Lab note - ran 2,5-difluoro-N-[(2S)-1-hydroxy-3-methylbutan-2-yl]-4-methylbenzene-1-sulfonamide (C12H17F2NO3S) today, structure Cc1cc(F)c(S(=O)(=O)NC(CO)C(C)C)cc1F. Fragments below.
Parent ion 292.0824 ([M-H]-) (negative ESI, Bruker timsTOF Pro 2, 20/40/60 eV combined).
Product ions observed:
>30%:
272.0767 [C12H15FNO3S-]; 292.0828 [C12H16F2NO3S-]; 140.0281; 107.0306 [C7H4F-]; 127.0365 [C7H5F2-]
5-30%:
173.0078 [C7H6FO2S-]; 206.0093 [C7H6F2NO2S-]; 143.0314
Collision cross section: 160.9
